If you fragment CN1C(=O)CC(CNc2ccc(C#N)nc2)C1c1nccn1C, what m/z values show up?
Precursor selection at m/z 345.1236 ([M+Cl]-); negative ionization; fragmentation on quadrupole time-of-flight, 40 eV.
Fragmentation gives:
Peak | m/z | intensidade
--- | --- | ---
1 | 81.022 | 2
2 | 94.029 | 8
3 | 103.029 | 13
4 | 107.038 | 3
5 | 118.040 | 100
6 | 121.076 | 7
7 | 132.057 | 3
8 | 143.026 | 5
9 | 151.050 | 3
10 | 160.048 | 2
11 | 184.052 | 37
12 | 200.082 | 2
13 | 223.096 | 2
14 | 252.087 | 3
15 | 309.145 | 39
